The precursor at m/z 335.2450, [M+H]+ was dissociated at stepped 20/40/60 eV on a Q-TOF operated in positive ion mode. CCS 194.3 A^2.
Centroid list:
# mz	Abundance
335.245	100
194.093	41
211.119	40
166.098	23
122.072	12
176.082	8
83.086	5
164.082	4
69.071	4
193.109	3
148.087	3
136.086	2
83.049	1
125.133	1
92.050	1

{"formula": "C18H30N4O2", "smiles": "CCCC1CCCCC1NC(=O)Cc1nnc(C2CCOCC2)[nH]1"}
